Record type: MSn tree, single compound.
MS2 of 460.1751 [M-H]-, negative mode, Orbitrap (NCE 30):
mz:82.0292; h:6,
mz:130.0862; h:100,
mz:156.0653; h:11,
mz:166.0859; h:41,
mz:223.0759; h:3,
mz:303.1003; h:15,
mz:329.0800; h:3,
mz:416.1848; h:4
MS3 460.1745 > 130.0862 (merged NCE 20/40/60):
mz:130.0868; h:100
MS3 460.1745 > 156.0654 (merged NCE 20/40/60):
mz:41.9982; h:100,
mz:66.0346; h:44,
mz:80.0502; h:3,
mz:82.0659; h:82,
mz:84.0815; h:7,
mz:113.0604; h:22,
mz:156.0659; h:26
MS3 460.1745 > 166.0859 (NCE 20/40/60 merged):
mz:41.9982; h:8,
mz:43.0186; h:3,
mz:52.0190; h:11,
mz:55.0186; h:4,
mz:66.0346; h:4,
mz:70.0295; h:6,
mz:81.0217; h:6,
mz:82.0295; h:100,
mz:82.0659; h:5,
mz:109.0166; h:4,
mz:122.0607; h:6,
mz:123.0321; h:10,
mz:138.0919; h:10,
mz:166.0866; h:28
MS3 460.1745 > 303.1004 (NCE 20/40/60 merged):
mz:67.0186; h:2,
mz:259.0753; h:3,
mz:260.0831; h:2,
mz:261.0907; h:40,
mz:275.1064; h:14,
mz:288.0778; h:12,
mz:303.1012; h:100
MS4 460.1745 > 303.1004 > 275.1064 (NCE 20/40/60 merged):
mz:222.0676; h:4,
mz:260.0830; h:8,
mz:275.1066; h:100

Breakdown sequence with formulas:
C27H26NO6- -(C20H16O3)-> C7H10NO3-
C27H26NO6- -(C7H11NO3)-> C20H15O3- -(CO)-> C19H15O2-
Formula: C27H27NO6
Class: Organoheterocyclic compounds > Benzofurans
Smiles: Cc1oc2cc3oc(=O)c(CC(=O)NC(CC(C)C)C(=O)O)c(C)c3cc2c1-c1ccccc1
Name: EiM07-29288
